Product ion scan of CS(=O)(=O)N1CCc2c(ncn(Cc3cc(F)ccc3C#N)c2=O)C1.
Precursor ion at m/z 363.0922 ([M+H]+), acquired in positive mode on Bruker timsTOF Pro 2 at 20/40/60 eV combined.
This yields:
m/z | relative abundance | annotation
107.030 | 19 | C7H4F+
108.025 | 2 | 
123.056 | 3 | 
134.041 | 100 | C8H5FN+
148.051 | 5 | 
149.058 | 4 | 
150.067 | 15 | C7H8N3O+
202.079 | 3 | C11H9FN3+
228.044 | 3 | C8H10N3O3S+
256.088 | 4 | C14H11FN3O+
283.099 | 11 | C15H12FN4O+
363.093 | 85 | C16H16FN4O3S+
